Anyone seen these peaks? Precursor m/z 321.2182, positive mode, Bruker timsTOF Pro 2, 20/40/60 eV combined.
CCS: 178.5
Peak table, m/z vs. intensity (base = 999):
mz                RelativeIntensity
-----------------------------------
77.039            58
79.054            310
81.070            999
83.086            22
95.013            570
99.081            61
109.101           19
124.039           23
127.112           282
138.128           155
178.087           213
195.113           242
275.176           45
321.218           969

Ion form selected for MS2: [M+H]+. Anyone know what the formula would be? C18H28N2O3. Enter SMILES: CCOC1CC(NC2CCN(C(=O)c3ccoc3)CC2)C1(C)C. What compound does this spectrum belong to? N-(3-ethoxy-2,2-dimethylcyclobutyl)-1-(furan-3-carbonyl)piperidin-4-amine.
